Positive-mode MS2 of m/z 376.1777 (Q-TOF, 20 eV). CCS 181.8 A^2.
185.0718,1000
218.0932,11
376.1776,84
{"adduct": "[M+H]+", "neutral_mass": "375.1695", "candidate_formulas": "C10H26FN7O5S (+1.1 ppm), C21H21N5O2 (+2.4 ppm), C14H31Cl2N3O4 (+3.4 ppm); 72 CHNOPSFCl formulas within 10 ppm", "formula": "C21H21N5O2", "fragments": "185.0718 C11H9N2O+", "smiles": "Cn1cc(C(=O)N2CCN(C(=O)c3ccccn3)CC2)c(-c2ccccc2)n1"}
